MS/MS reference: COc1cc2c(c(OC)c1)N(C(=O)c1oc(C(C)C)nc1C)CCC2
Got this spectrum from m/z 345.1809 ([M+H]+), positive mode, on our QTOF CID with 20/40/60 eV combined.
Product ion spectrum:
**strong (above 30% of base peak)** 345.181 [C19H25N2O4+]
**medium (5-30%)** 160.076 [C10H10NO+] 176.071 [C10H10NO2+] 177.078 [C10H11NO2+] 178.087 [C10H12NO2+] 192.102 [C11H14NO2+] 204.078 212.071 219.089 229.098 [C13H13N2O2+] 244.121 [C14H16N2O2+] 260.116 [C14H16N2O3+]
**weak (below 5%)** 136.076 [C8H10NO+] 152.071 [C8H10NO2+] 161.082 162.055 [C9H8NO2+] 190.084 227.094 245.109
CCS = 180.0
